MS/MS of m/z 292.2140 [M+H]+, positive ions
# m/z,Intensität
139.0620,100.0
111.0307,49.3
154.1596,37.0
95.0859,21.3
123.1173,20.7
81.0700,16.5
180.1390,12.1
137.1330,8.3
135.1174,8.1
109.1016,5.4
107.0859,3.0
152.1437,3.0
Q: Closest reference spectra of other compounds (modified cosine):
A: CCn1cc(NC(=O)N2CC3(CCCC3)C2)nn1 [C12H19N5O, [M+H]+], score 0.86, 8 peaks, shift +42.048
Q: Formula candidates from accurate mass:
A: C15H25N5O (+2.8 ppm), C14H29NO5 (+7.4 ppm), C12H29N5OS (-8.8 ppm); 7 CHNOPSFCl formulas within 10 ppm
Q: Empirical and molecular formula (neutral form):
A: C15H25N5O
Q: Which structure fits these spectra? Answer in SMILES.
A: CCn1cc(NC(=O)N2CC3CCC(C)(C2)C3(C)C)nn1
Q: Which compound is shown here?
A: (1R,5S)-N-(1-ethyl-1H-1,2,3-triazol-4-yl)-1,8,8-trimethyl-3-azabicyclo[3.2.1]octane-3-carboxamide
Q: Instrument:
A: Bruker timsTOF Pro 2
Q: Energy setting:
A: 40 eV
Q: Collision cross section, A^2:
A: 175.7
